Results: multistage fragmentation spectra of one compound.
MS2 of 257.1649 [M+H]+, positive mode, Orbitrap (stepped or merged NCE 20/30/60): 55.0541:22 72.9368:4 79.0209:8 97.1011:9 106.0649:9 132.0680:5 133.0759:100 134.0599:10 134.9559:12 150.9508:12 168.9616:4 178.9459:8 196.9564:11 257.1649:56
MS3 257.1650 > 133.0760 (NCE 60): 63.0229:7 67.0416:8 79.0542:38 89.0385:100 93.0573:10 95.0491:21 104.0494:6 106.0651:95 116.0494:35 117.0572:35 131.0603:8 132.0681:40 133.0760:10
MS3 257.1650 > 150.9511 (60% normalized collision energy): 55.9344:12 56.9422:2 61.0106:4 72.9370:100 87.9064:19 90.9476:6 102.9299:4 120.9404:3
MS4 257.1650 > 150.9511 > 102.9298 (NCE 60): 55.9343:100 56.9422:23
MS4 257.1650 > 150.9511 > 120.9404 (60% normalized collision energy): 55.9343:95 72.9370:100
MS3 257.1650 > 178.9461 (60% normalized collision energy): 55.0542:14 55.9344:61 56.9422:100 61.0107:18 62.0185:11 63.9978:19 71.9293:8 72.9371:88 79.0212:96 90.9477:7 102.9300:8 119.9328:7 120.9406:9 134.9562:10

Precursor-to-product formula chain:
C16H21N2O+ -(C8H12O)-> C8H9N2+
1. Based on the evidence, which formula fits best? C16H20N2O
2. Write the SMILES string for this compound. O=C(CC1CCCCC1)Nc1cccc2[nH]ccc12
